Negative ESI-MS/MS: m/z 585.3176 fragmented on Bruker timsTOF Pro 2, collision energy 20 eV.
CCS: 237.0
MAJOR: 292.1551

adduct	[2M-H]-
formula	C16H23NO4
fragments	292.1551 C16H22NO4-
